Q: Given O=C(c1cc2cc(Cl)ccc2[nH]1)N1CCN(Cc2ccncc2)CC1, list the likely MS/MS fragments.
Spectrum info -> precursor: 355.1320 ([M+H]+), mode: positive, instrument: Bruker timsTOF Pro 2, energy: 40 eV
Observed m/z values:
major (>30%): 178.0061 / 178.1344
moderate (5-30%): 80.0503 / 85.0766 / 99.0922 / 133.0767 / 135.0922 / 150.0109
CCS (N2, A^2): 199.5
